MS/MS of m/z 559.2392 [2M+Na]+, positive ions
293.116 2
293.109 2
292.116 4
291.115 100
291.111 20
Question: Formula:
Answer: C13H20N2O2S
Question: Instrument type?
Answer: Bruker timsTOF Pro 2
Question: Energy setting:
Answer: 20 eV
Question: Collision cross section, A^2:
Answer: 242.2
